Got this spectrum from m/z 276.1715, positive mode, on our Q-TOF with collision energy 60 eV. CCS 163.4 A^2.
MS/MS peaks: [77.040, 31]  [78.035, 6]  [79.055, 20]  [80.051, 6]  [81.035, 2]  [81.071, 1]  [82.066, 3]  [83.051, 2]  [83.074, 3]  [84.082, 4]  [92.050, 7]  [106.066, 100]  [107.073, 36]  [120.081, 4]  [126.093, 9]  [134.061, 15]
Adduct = [M+H]+
Fragments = 134.061 C8H8NO+; 126.093 C7H12NO+; 107.073 C7H9N+; 106.066 C7H8N+; 92.050 C6H6N+; 80.051 C5H6N+; 79.055 C6H7+; 77.040 C6H5+
Formula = C15H21N3O2
Rdbe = 7
Groups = amide, pyridine, piperidine
Smiles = Cc1ccncc1CC(=O)N1CCCC(CC(N)=O)C1
